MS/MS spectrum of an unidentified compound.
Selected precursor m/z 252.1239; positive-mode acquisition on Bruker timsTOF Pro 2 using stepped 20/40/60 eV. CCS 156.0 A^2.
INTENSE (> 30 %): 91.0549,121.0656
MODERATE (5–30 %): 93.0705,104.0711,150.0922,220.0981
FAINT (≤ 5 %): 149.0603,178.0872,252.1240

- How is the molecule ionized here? [M+H]+
- Anyone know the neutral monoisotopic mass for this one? 251.1158
- Molecular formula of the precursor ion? C13H18NO4+
- Propose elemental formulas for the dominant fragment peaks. 121.0656 C8H9O+; 104.0711 C4H10NO2+; 91.0549 C7H7+
- Fragment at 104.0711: C4H10NO2+
- Which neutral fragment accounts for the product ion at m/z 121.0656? C5H9NO3
- Signature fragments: 91.0549 = benzyl/tropylium
- Best-fit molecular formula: C13H17NO4
- Degrees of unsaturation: 6
- Present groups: ester, amide, methoxy, benzene ring
- Annotated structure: COC(=O)CCNC(=O)Cc1ccccc1OC
